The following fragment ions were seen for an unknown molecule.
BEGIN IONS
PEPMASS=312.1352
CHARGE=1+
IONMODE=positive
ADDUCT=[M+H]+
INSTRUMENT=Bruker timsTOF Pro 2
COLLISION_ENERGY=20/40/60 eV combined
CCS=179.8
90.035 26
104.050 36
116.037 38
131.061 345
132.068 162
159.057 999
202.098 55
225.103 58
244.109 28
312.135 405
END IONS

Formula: C17H17N3O3
Smiles: Cn1cnc2cc(C(=O)N3CCOC(c4ccco4)C3)ccc21
Name: 5-[2-(furan-2-yl)morpholine-4-carbonyl]-1-methyl-1H-1,3-benzodiazole
